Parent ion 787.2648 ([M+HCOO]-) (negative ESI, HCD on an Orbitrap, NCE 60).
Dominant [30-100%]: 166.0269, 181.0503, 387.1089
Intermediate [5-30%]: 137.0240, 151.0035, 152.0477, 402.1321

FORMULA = C34H46O18
CLASS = Lignans, neolignans and related compounds / Lignan glycosides
SMILES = COc1cc(C2OCC3C(c4cc(OC)c(OC5OC(CO)C(O)C(O)C5O)c(OC)c4)OCC23)cc(OC)c1OC1OC(CO)C(O)C(O)C1O
NAME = Liriodendrin
